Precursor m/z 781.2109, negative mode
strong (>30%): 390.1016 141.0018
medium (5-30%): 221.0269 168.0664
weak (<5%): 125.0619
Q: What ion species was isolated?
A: [2M-H]-
Q: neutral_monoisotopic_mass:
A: 391.1090
Q: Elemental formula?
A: C19H21NO6S
Q: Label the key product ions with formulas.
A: 390.1016 C19H20NO6S-, 168.0664 C8H10NO3-, 141.0018 C6H5O2S-
Q: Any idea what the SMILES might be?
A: O=C(NC1CCC(C(=O)O)CC1)c1occc1CS(=O)(=O)c1ccccc1
Q: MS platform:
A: Bruker timsTOF Pro 2
Q: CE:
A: 60 eV
Q: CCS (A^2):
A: 262.7
